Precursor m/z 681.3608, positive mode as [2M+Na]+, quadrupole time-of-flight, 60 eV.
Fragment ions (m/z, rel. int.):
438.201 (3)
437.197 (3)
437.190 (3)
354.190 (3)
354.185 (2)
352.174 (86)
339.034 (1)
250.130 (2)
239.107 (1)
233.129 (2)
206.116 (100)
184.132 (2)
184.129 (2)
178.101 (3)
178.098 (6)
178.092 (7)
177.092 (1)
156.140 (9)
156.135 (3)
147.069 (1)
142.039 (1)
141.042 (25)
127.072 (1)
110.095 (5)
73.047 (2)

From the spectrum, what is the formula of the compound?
C17H23N5O2
Which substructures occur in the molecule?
ester; secondary amine; benzene ring
SMILES:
c1cccc(-n2nnnc2CNC2(C(=O)OCC)CCCCC2)c1
